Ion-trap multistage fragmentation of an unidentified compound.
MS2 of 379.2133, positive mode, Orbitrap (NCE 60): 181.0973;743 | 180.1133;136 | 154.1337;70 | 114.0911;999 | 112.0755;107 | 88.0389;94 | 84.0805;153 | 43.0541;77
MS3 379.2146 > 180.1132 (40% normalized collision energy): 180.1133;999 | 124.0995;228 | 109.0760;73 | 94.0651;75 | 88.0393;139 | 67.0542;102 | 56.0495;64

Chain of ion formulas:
C19H28FN4O3+ -(C10H14FNO2)-> C9H14N3O+
Q: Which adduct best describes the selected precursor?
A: [M+H]+
Q: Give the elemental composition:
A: C19H27FN4O3
Q: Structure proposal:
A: CC(C)C(=O)NCCNC(=O)C1CCCN(C(=O)Nc2ccccc2F)C1
